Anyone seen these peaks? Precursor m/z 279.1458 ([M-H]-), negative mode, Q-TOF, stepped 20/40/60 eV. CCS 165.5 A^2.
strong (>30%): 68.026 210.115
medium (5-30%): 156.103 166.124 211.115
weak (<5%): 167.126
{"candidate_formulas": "C13H20N4O3 (-1.7 ppm), C12H24O7 (+3.1 ppm), C10H21FN4O4 (-5.7 ppm), C11H19F3N4O (+7.1 ppm), C13H25FO3S (+8.0 ppm); 13 CHNOPSFCl formulas within 10 ppm", "formula": "C13H20N4O3", "fragments": "210.115 C11H16NO3-, 166.124 C10H16NO-, 156.103 C8H14NO2-, 68.026 C2H2N3-", "smiles": "O=C(O)CCC1CCCCN1C(=O)CCn1cncn1"}
